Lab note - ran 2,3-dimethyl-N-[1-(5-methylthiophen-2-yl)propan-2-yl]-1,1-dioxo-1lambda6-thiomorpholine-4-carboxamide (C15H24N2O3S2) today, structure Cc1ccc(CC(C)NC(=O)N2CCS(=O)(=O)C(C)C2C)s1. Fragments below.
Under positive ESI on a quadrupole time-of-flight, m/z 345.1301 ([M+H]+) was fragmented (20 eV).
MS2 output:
> 111.0266 2 <C6H7S+>
> 139.0582 100 <C8H11S+>
> 141.0535 5
> 164.0745 88 <C6H14NO2S+>
> 166.0726 4
> 182.0638 73 <C9H12NOS+>
> 184.0586 4
> 190.0535 11 <C7H12NO3S+>
> 233.0956 10 <C9H17N2O3S+>
> 345.1309 3 <C15H25N2O3S2+>
